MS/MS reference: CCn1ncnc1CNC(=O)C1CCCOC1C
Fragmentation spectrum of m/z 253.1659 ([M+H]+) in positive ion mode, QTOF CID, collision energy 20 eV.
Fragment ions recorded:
# DOMINANT [30-100%]
127.098; 253.167; 99.081
# INTERMEDIATE [5-30%]
110.072; 235.156
# MINOR [0-5%]
209.140; 98.072
